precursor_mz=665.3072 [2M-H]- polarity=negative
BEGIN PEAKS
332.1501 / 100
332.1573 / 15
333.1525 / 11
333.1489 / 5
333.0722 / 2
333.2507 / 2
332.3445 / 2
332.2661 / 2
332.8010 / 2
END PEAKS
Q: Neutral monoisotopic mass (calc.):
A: 333.1576
Q: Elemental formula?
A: C18H23NO5
Q: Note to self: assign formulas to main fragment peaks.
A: 332.1501 C18H22NO5-
Q: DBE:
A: 8
Q: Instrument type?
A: Bruker timsTOF Pro 2
Q: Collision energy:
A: 20 eV
Q: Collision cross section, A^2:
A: 254.3
